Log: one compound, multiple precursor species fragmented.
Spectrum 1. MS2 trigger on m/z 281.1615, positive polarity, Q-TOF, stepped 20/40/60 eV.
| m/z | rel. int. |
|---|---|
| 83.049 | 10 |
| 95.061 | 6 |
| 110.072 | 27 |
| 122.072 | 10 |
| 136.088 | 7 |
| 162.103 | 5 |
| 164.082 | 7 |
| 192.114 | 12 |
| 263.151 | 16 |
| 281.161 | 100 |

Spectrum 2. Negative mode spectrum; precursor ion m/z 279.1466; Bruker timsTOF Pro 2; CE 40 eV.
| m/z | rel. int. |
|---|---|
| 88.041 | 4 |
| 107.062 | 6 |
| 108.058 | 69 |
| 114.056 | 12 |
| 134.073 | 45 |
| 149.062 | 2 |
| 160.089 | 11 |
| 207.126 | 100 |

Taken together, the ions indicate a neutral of 280.1542 from 281.1615 as [M+H]+, 280.1539 from 279.1466 as [M-H]-.
Question: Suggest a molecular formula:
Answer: C13H20N4O3
Question: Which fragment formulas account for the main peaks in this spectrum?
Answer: from the [M-H]- precursor, 207.126 C10H15N4O-, 160.089 C9H10N3-, 134.073 C7H8N3-, 114.056 C5H8NO2-, 108.058 C5H6N3-
Question: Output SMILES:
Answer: COCC(=O)NC1CCOCC1Nc1ccnc(C)n1
